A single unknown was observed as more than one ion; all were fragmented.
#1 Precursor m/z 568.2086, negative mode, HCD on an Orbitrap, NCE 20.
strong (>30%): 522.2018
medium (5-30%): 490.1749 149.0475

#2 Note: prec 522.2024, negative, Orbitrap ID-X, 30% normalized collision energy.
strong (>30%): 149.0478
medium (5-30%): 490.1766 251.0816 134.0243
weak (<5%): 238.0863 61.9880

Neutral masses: 523.2104 from 568.2086 as [M+HCOO]-; 523.2097 from 522.2024 as [M-H]-.
1. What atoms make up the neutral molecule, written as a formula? C31H29N3O5
2. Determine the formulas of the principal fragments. from the [M-H]- precursor, 490.1766 C30H24N3O4-, 251.0816 C15H11N2O2-, 238.0863 C15H12NO2-, 149.0478 C8H7NO2-, 134.0243 C7H4NO2-
3. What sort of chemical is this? Organoheterocyclic compounds > Diazanaphthalenes > Benzodiazines
4. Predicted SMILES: COc1ccc(C2Nc3cccc(O)c3C(=O)N2Cc2ccccc2)cc1COc1ccc(NC(C)=O)cc1
